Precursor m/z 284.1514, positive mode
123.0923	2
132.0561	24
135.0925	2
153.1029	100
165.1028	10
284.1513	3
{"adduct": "[M+H]+", "candidate_formulas": "C15H17N5O (+2.9 ppm), C13H22N3O2P (-3.0 ppm), C11H22FNO6 (+3.6 ppm), C9H19F2N5O3 (-5.2 ppm), C11H23ClFN3O2 (-7.6 ppm); 17 CHNOPSFCl formulas within 10 ppm", "formula": "C15H17N5O", "fragments": "165.1028 C9H13N2O+, 153.1029 C8H13N2O+, 132.0561 C7H6N3+", "smiles": "C1(CNc2ccc(C#N)cn2)CCOC1c1ccnn1C", "instrument": "Bruker timsTOF Pro 2", "collision_energy": "20 eV", "ccs": "167.8"}
